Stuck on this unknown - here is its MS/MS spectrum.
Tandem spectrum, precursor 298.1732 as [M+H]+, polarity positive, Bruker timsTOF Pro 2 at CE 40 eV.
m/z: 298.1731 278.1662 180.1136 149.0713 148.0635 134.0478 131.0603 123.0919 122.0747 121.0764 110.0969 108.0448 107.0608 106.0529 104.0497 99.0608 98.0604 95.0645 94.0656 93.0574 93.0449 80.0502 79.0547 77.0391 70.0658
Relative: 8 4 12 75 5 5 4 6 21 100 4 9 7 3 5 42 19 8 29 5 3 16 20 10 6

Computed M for [M+H]+: 298.1732 - 1.0073 = 297.1659
At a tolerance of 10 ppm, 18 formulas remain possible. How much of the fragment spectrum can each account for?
C10H19N9O2 -0.8 ppm, 82%
C15H21F2N3O +2.2 ppm, 93%
C15H24FN3S -5.3 ppm, 69%
C14H23N3O4 -9.9 ppm, 81%
The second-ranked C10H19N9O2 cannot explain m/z 99.0608, whereas C15H21F2N3O assigns it as C6H8F+.
Fragment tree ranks C15H21F2N3O first (+2.2 ppm, RDBE 6).
Candidate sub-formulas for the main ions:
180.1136 C9H14N3O+, loss of C6H8F2
149.0713 C8H9N2O+, loss of C7H13F2N
121.0764 C7H9N2+, loss of C8H13F2NO
99.0608 C6H8F+, loss of C9H14FN3O
98.0604 C5H8NO+, loss of C10H14F2N2
94.0656 C6H8N+, loss of C9H14F2N2O
79.0547 C6H7+, loss of C9H15F2N3O
Each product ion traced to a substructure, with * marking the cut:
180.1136 *N(C)C(=O)C1CC1c1cnn(C)c1
149.0713 *C(=O)C1CC1c1cnn(C)c1
121.0764 *C1CC1c1cnn(C)c1
98.0604 *C1CC1C(=O)N(*)C
The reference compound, CN(C(=O)C1CC1c1cnn(C)c1)C1CCC(F)(F)CC1, has the formula C15H21F2N3O.
